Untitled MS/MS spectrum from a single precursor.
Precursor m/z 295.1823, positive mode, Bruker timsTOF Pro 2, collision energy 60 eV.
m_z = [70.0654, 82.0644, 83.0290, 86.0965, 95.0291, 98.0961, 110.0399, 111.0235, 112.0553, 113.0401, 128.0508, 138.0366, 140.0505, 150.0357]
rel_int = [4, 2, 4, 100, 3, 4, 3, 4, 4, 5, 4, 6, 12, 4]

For [M+H]+ the neutral molecule weighs 295.1823 - 1.0073 = 294.1750.
10 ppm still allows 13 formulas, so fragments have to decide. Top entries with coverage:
C16H23FN2O2 +2.3 ppm, 98%
C16H26N2OS -5.3 ppm, 80%
C19H22N2O +6.2 ppm, 87%
The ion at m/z 138.0366 discriminates the candidates: C16H23FN2O2 gives C7H5FNO+, while C19H22N2O offers no subformula.
Best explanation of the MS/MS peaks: C16H23FN2O2 (+2.3 ppm, RDBE 6).
Assign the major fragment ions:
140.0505 C7H7FNO+, loss of C9H17NO
138.0366 C7H5FNO+, loss of C9H19NO
113.0401 C6H6FO+, loss of C10H18N2O
112.0553 C6H7FN+, loss of C10H17NO2
86.0965 C5H12N+, loss of C11H12FNO2
Assigned: N-[2-(cyclopropylmethoxy)-4-fluorophenyl]-2-[methyl(propan-2-yl)amino]acetamide / C16H23FN2O2 / c1c(F)ccc(NC(=O)CN(C)C(C)C)c1OCC1CC1
